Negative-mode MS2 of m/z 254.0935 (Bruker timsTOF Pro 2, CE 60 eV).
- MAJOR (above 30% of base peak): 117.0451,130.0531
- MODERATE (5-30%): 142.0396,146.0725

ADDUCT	[M-H]-
FORMULA	C14H13N3O2
GROUPS	amide, benzene ring, furan, imidazole
SMILES	Cc1occc1C(=O)NCc1nc2ccccc2[nH]1
